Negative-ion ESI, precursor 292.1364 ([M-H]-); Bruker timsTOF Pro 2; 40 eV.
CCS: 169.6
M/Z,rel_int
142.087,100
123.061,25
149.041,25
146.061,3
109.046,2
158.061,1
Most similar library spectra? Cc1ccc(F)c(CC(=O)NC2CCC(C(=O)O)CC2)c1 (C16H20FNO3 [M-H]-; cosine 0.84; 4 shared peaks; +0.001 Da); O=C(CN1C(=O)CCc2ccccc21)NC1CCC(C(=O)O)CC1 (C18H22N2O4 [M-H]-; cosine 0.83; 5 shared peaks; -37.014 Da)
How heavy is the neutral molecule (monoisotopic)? 293.1427
Which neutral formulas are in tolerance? C16H20FNO3 (+3.3 ppm), C16H23NO2S (-4.3 ppm), C11H18F3N5O (-9.1 ppm), C11H23N3O4S (+9.4 ppm); 18 CHNOPSFCl formulas within 10 ppm
Which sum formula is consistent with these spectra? C16H20FNO3
Fragment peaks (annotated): 149.041 C9H6FO-; 142.087 C7H12NO2-; 123.061 C8H8F-
Suggested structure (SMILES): Cc1ccc(F)c(CC(=O)N2CCC(CC(=O)O)CC2)c1
